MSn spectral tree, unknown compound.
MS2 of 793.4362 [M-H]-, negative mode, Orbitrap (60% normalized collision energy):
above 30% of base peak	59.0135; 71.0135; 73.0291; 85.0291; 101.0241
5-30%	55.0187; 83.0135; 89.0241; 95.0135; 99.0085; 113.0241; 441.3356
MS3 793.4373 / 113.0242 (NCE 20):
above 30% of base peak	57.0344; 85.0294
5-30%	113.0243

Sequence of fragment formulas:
C42H65O14-, minus C37H60O11 gives C5H5O3-
Formula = C42H66O14
Class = Lipids and lipid-like molecules > Prenol lipids > Terpene glycosides
Np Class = Terpenoids > Triterpenoids
Smiles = CC1CCC2(C(=O)O)CCC3(C(=O)O)C(=CCC4C5(C)CCC(OC6OC(C)C(OC7OC(CO)C(O)C(O)C7O)C(O)C6O)C(C)(C)C5CCC43C)C2C1C
Main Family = Rubiaceae
